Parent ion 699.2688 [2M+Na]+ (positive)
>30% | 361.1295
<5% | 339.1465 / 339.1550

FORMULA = C17H23ClN2O3
INSTRUMENT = Bruker timsTOF Pro 2
COLLISION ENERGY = 20 eV
CCS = 253.3
